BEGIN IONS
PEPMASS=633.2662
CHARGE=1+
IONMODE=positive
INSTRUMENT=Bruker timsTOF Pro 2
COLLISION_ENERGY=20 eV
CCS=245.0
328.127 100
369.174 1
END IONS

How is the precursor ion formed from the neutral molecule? [2M+Na]+. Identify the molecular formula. C15H19N3O4.
